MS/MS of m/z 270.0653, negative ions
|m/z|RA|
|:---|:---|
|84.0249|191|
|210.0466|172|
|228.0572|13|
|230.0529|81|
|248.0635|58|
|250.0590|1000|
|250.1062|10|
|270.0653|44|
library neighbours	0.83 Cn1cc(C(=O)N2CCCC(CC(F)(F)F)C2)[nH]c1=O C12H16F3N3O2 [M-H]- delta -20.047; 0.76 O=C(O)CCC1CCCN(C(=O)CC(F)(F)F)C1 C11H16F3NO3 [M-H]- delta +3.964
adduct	[M-H]-
candidate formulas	C12H9F4N3 (-2.5 ppm), C9H10FN5O4 (+3.3 ppm), C7H12F3N5OS (+4.1 ppm), C7H15F2N5S2 (-4.1 ppm), C9H13N5O3S (-4.9 ppm); 13 CHNOPSFCl formulas within 5 ppm
formula	C12H9F4N3
smiles	Fc1ccc2ncnc(NC3CC3C(F)(F)F)c2c1
instrument	Orbitrap ID-X
collision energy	NCE 20%
